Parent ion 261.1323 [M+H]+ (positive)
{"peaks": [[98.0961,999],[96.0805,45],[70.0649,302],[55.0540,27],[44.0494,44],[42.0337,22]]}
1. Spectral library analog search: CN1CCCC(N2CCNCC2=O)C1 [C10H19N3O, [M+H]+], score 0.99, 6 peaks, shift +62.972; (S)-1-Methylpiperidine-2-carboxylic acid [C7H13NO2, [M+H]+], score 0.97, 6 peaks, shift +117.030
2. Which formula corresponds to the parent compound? C11H15F3N4
3. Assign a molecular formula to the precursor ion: C11H16F3N4+
4. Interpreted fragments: 98.0961 C6H12N+; 96.0805 C6H10N+; 70.0649 C4H8N+; 44.0494 C2H6N+
5. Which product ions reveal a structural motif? 70.0649 = pyrrolinium (proline/pyrrolidine immonium)
6. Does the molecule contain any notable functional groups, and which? tertiary amine, pyrrolidine, pyrimidine, trifluoromethyl
7. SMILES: CN1CCCC1CNc1nccc(C(F)(F)F)n1
8. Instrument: Orbitrap ID-X
9. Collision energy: 45% (normalized)
